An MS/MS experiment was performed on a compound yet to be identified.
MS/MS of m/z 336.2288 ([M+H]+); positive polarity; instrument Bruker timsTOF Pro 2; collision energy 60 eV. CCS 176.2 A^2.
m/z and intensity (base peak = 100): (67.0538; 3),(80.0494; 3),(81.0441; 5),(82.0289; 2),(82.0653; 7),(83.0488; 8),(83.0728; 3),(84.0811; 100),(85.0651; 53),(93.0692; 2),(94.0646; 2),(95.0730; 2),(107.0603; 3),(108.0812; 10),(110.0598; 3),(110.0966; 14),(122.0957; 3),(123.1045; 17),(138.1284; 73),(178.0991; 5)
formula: C18H29N3O3
smiles: CC(C)C(OCC1CCCO1)C(=O)N1CCCC(n2cccn2)C1
